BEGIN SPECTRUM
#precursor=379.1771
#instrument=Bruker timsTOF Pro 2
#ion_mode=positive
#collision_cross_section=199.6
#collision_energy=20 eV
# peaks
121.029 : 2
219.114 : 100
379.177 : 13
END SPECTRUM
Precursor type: [M+H]+
State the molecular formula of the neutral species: C21H22N4O3
Which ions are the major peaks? 219.114 C12H15N2O2+
Assigned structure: n1nc(CN2CCN(C(=O)c3cccc(O)c3)CC2)oc1-c1ccccc1C
Identified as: 3-(4-{[5-(2-methylphenyl)-1,3,4-oxadiazol-2-yl]methyl}piperazine-1-carbonyl)phenol
